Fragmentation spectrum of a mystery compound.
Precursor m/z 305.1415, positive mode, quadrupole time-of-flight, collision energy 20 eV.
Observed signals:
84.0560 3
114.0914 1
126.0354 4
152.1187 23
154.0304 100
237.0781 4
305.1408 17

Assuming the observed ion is [M+H]+, M is 305.1415 - 1.0073 = 304.1342 Da.
Accurate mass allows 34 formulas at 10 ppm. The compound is C15H17FN4O2 (+2.2 ppm, 9 rings plus double bonds).
Taking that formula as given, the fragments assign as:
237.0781 C10H10FN4O2+, loss of C5H8
154.0304 C7H5FNO2+, loss of C8H13N3
152.1187 C8H14N3+, loss of C7H4FNO2
126.0354 C6H5FNO+, loss of C9H13N3O
84.0560 C3H6N3+, loss of C12H12FNO2
Fragment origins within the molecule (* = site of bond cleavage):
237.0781 *n1nccc1NC(=O)Cn1cc(F)ccc1=O
154.0304 *C(=O)Cn1cc(F)ccc1=O
152.1187 *Nc1ccnn1C1CCCC1
126.0354 *Cn1cc(F)ccc1=O
Thus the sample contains N-(1-cyclopentyl-1H-pyrazol-5-yl)-2-(5-fluoro-2-oxo-1,2-dihydropyridin-1-yl)acetamide (C15H17FN4O2), drawn as C1CCC(n2nccc2NC(=O)Cn2cc(F)ccc2=O)C1.
